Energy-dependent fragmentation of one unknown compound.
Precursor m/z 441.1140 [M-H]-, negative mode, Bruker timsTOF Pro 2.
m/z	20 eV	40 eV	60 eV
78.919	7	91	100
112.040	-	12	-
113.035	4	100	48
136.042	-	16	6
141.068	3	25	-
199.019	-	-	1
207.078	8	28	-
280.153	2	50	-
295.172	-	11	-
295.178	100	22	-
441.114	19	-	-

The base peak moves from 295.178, C14H23N4O3-, at the lowest energy to 78.919, Br-, at the highest.
- Peak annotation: 295.178 C14H23N4O3-, 207.078 C10H11N2O3-, 141.068 C6H9N2O2-, 136.042 C7H6NO2-, 113.035 C4H5N2O2-, 112.040 C5H6NO2-, 78.919 Br-
- Formula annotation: C18H27BrN4O4
- Any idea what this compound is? (2R)-2-{2-[1-(5-bromofuran-2-yl)-N-methylformamido]acetamido}-N-[2-(piperidin-1-yl)ethyl]propanamide
- Give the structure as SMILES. C1CCCN(CCNC(=O)C(C)NC(=O)CN(C)C(=O)c2ccc(Br)o2)C1
